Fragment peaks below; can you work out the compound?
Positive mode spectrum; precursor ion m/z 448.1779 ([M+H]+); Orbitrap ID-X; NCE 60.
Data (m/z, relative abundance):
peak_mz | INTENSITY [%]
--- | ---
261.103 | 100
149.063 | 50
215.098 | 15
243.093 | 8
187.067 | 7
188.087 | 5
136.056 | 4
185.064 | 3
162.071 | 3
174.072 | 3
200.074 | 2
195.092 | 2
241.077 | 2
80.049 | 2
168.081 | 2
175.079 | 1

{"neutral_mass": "447.1707", "precursor_ion": "C24H23FN5O3+", "fragments": "243.093 C14H12FN2O+; 215.098 C13H12FN2+; 187.067 C11H8FN2+; 185.064 C12H8FN+", "formula": "C24H22FN5O3", "smiles": "Cc1ccc(-n2nc(C(=O)Nc3cccc(C4(C)NC(=O)NC4=O)c3)c3c2CCC3)c(F)c1"}
